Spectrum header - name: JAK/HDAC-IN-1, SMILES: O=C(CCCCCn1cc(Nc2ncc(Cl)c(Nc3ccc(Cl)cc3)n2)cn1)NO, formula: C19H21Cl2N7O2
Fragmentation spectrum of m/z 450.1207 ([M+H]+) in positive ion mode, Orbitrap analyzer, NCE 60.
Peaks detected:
321.0417 = 0.07
306.0311 = 0.05
304.0156 = 0.06
294.0313 = 0.20
279.0204 = 0.08
267.0203 = 1.00
255.0202 = 0.18
239.0019 = 0.04
237.9937 = 0.17
224.9985 = 0.11
212.9984 = 0.25
204.0325 = 0.04
203.0246 = 0.07
135.0917 = 0.06
108.0808 = 0.04
98.0965 = 0.04
84.0808 = 0.04
80.0495 = 0.06
69.0699 = 0.33
53.0023 = 0.05
